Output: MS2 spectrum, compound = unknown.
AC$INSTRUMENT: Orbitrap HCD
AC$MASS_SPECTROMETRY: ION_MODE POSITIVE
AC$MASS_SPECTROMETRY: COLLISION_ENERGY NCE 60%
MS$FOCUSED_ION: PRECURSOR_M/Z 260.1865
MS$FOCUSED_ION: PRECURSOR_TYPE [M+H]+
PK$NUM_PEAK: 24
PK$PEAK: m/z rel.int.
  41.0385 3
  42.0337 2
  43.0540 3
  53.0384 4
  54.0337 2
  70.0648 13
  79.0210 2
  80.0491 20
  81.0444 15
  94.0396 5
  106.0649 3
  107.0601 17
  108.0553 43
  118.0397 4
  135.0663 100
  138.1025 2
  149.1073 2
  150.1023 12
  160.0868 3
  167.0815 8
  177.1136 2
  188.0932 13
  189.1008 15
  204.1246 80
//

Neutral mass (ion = [M+H]+): 260.1865 - 1.0073 = 259.1792 Da.
Tolerance 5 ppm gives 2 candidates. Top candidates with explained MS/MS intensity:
C14H21N5 -1.8 ppm, 97%
C13H25NO4 +3.3 ppm, 7%
Only C14H21N5 explains m/z 204.1246, assigning it to C10H14N5+; C13H25NO4 does not.
Formula C14H21N5 matches the most product ion signal (-1.8 ppm, 7 rings plus double bonds).
Product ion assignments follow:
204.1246 C10H14N5+, loss of butene (C4H8)
189.1008 C9H11N5+, loss of C5H11
188.0932 C9H10N5+, loss of C5H12
118.0397 C6H4N3+, loss of C8H18N2
107.0601 C6H7N2+, loss of C8H15N3
94.0396 C4H4N3+, loss of C10H18N2
81.0444 C4H5N2+, loss of C10H17N3
Give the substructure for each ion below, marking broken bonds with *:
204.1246 *n1cc(Nc2ccnc(C(C)C)n2)cn1
94.0396 *Nc1ccnc(*)n1
81.0444 *c1ccnc(*)n1
Annotation: CC(C)c1nccc(Nc2cnn(C(C)(C)C)c2)n1, C14H21N5
